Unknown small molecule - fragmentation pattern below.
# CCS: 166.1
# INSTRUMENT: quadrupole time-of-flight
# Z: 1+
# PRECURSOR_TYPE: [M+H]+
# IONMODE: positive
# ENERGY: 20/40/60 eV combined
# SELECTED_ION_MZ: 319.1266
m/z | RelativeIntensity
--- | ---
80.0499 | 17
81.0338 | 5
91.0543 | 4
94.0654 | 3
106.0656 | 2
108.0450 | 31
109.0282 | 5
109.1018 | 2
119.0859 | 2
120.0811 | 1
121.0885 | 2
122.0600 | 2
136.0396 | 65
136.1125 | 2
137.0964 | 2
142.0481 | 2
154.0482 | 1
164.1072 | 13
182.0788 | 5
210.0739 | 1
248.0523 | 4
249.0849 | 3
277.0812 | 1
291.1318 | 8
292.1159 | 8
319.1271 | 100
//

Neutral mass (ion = [M+H]+): 319.1266 - 1.0073 = 318.1193 Da.
Accurate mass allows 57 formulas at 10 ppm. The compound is C14H17F3N2O3 (+0.6 ppm, 6 rings plus double bonds).
Fragment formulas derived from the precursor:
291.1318 C13H18F3N2O2+, loss of carbon monoxide (CO)
182.0788 C7H11F3NO+, loss of C7H7NO2
136.0396 C7H6NO2+, loss of C7H12F3NO
109.0282 C6H5O2+, loss of C8H13F3N2O
80.0499 C5H6N+, loss of C9H12F3NO3
Possible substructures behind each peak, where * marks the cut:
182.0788 *N1CC(C(F)(F)F)OC(C)(C)C1
136.0396 *C(=O)c1ocnc1C1CC1
Here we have 4-(4-cyclopropyl-1,3-oxazole-5-carbonyl)-2,2-dimethyl-6-(trifluoromethyl)morpholine, C14H17F3N2O3, whose SMILES is CC1(C)CN(C(=O)c2ocnc2C2CC2)CC(C(F)(F)F)O1.
